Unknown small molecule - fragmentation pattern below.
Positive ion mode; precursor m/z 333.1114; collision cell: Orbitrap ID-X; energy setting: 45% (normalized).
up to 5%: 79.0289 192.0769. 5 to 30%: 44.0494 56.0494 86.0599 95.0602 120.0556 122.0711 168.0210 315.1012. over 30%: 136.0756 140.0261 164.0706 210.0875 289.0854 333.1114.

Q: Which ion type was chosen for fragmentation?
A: [M+H]+
Q: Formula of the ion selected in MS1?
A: C16H18ClN4O2+
Q: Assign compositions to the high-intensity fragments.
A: 289.0854 C14H14ClN4O+; 168.0210 C8H7ClNO+; 140.0261 C7H7ClN+; 136.0756 C8H10NO+; 122.0711 C6H8N3+
Q: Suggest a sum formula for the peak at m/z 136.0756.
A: C8H10NO+
Q: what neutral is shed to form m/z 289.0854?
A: C2H4O
Q: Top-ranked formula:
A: C16H17ClN4O2
Q: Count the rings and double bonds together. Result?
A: 10
Q: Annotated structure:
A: Cc1ccc(NC(=O)c2ccc(N3CCOCC3)nn2)cc1Cl
